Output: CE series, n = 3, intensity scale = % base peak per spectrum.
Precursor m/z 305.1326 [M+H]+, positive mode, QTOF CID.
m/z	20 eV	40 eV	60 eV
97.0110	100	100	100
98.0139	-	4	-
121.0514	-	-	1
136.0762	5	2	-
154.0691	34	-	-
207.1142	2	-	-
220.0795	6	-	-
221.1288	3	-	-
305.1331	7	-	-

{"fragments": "154.0691 C8H12NS+; 97.0110 C5H5S+", "formula": "C16H20N2O2S", "smiles": "COc1ccccc1NC(=O)C(C)N(C)Cc1cccs1"}
